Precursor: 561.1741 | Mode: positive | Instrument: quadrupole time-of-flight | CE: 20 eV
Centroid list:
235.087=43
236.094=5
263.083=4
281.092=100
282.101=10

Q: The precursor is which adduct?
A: [2M+H]+
Q: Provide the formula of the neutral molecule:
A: C16H12N2O3
Q: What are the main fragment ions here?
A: 281.092 C16H13N2O3+, 263.083 C16H11N2O2+, 235.087 C15H11N2O+
Q: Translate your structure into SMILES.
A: N#Cc1cccc(C(=O)Nc2cccc(CC(=O)O)c2)c1
